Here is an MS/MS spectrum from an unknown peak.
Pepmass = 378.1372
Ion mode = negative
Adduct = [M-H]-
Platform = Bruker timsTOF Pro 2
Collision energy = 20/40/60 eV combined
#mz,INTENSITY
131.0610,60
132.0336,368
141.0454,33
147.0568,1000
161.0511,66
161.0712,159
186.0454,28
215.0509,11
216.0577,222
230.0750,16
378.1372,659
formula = C20H18FN5O2
smiles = Cn1c(=O)n(CC(=O)NCc2ccc(-n3ccnc3)c(F)c2)c2ccccc21
